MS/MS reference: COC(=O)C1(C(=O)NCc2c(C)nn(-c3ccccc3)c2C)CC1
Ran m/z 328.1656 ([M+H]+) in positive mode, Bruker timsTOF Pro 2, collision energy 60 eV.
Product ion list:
MZ=77.038|INT=53
MZ=103.054|INT=27
MZ=115.054|INT=38
MZ=117.057|INT=27
MZ=118.065|INT=66
MZ=128.051|INT=45
MZ=130.065|INT=28
MZ=143.073|INT=100
MZ=144.081|INT=95
MZ=169.077|INT=35
MZ=170.084|INT=27
MZ=185.108|INT=89
